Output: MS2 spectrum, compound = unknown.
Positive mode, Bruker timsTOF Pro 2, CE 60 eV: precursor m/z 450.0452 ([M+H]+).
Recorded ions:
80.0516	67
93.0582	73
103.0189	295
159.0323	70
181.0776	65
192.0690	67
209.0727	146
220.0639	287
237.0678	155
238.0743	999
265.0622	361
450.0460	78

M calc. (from [M+H]+): 450.0452 - 1.0073 = 449.0379 Da
Allowing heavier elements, C22H16BrN3O3 fits at +0.9 ppm (RDBE 16).
Observed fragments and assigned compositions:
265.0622 C15H9N2O3+, loss of C7H8BrN
238.0743 C14H10N2O2+, loss of C8H7BrNO
237.0678 C14H9N2O2+, loss of C8H8BrNO
220.0639 C14H8N2O+, loss of C8H9BrNO2
103.0189 C7H3O+, loss of C15H14BrN3O2
Identified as Cc1cc(NC(=O)c2ccc3c(c2)C(=O)N(Cc2ccncc2)C3=O)ccc1Br (molecular formula C22H16BrN3O3).
